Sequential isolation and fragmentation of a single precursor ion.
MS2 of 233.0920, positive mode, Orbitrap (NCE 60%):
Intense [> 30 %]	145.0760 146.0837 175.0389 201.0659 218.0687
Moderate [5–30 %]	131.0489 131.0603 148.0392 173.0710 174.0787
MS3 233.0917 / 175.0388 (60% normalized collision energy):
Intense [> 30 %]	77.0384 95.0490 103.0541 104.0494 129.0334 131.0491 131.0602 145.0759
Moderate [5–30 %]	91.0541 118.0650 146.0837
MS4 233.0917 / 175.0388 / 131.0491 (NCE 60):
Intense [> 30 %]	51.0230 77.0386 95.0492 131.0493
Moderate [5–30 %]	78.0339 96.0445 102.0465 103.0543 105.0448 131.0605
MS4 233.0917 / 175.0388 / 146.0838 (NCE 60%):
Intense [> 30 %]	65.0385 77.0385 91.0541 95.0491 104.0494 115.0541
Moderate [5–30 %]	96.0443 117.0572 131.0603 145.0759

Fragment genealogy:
C12H13N2O3+, minus C2H6N2 gives C10H7O3+, minus CO2 gives C9H7O+
1. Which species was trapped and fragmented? [M+H]+
2. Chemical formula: C12H12N2O3
3. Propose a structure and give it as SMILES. COc1ccc(C(=O)O)cc1-c1ccn(C)n1
